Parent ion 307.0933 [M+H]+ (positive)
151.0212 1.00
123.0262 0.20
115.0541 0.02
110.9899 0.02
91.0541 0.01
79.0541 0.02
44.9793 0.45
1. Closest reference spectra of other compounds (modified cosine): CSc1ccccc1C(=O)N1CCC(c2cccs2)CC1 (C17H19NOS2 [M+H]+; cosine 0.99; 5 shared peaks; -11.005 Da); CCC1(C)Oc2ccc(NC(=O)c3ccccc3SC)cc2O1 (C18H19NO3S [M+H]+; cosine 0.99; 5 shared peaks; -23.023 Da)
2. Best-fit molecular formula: C15H18N2OS2
3. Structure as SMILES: c1(NC(=O)c2ccccc2SC)nc(C(C)(C)C)cs1
4. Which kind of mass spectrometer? Orbitrap ID-X
5. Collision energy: 60% (normalized)
